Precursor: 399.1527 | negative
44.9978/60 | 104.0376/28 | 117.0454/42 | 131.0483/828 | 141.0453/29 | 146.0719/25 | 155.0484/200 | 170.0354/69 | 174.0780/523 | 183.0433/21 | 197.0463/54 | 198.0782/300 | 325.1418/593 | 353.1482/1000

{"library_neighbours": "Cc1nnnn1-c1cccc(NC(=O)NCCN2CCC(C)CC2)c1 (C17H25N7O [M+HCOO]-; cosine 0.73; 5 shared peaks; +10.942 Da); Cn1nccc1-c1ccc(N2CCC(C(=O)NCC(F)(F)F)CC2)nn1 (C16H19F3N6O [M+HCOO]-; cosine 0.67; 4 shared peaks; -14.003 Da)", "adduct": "[M+HCOO]-", "neutral_mass": "354.1553", "formula": "C16H18N8O2", "precursor_ion": "C17H19N8O4-", "fragments": "353.1482 C16H17N8O2-; 197.0463 C10H5N4O-; 174.0780 C8H8N5-; 170.0354 C9H4N3O-; 131.0483 C7H5N3-", "neutral_losses": "CH2O2 (formic acid from the adduct) to 353.1482", "groups": "amide, benzene ring", "smiles": "Cn1nnnc1-c1cccc(NC(=O)c2cn(CC3(C)COC3)nn2)c1", "instrument": "Orbitrap ID-X", "collision_energy": "NCE 15/20/60 merged"}
